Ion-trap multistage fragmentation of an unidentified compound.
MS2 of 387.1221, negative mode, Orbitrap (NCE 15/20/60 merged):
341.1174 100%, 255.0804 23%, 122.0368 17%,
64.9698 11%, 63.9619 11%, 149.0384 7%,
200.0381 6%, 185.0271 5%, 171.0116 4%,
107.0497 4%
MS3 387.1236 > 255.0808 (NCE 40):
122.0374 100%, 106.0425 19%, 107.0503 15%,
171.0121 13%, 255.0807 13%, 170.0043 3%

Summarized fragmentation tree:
C16H23N2O7S- -(C5H8O4)-> C11H15N2O3S-
Which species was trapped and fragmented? [M+HCOO]-
Which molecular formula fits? C15H22N2O5S
Assigned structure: COc1ccc(C)cc1S(=O)(=O)N1CCN(CCC(=O)O)CC1
Identify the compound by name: 3-[4-(2-methoxy-5-methylphenyl)sulfonylpiperazin-1-yl]propanoic acid
